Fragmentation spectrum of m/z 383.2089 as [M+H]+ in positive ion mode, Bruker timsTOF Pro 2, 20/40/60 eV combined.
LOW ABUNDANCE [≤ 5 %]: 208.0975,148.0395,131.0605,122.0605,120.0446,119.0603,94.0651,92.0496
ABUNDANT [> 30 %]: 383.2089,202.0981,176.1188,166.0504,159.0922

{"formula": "C21H26N4O3", "smiles": "Cc1[nH]c(C(=O)NCCCc2nc3ccccc3[nH]2)c(C)c1C(=O)OC(C)C"}
